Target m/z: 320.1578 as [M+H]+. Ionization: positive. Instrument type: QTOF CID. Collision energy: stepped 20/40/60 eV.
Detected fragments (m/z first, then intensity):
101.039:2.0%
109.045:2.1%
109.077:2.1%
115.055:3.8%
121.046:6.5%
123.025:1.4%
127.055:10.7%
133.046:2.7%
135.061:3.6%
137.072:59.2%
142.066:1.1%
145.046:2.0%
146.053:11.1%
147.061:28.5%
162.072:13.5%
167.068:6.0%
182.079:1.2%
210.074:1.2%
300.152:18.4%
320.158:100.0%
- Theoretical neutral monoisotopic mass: 319.1496
- State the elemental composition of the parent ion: C17H20F2N3O+
- Which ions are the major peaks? 300.152 C17H19FN3O+, 167.068 C10H9F2+, 137.072 C7H9N2O+
- Interpret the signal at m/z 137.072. C7H9N2O+
- Which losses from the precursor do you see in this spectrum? FH (hydrogen fluoride) to 300.152
- Neutral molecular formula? C17H19F2N3O
- Degrees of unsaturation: 9
- Which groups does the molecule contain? amide; benzene ring; pyrrolidine; pyrazole; aryl fluoride
- Which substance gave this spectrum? 4-[3-fluoro-3-(4-fluorophenyl)pyrrolidine-1-carbonyl]-1,3,5-trimethyl-1H-pyrazole
- Predicted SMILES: Cc1nn(C)c(C)c1C(=O)N1CCC(F)(c2ccc(F)cc2)C1
